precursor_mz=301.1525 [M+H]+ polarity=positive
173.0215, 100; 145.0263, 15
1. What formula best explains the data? C15H19F3N2O
2. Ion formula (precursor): C15H20F3N2O+
3. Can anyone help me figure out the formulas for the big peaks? 173.0215 C8H4F3O+, 145.0263 C7H4F3+
4. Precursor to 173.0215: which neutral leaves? C7H16N2
5. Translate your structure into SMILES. CC(N)C1CCN(C(=O)c2ccc(F)c(C(F)F)c2)CC1
6. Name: 1-{1-[3-(difluoromethyl)-4-fluorobenzoyl]piperidin-4-yl}ethan-1-amine
7. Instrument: Bruker timsTOF Pro 2
8. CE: 40 eV
9. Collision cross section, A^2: 170.7
